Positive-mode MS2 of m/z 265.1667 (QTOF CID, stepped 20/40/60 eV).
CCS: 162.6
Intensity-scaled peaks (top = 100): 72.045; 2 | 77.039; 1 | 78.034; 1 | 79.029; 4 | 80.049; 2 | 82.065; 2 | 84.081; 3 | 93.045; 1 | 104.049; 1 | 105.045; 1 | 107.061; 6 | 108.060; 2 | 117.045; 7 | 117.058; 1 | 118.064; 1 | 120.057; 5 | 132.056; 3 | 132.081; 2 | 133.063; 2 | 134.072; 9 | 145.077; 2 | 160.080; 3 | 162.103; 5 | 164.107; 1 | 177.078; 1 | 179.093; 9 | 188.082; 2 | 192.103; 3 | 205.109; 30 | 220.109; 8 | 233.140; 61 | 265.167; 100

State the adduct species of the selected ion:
[M+H]+
Neutral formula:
C13H20N4O2
Assigned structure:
CCNC(=O)c1ccc(N2CCCC(OC)C2)nn1
Compound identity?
N-ethyl-6-(3-methoxypiperidin-1-yl)pyridazine-3-carboxamide
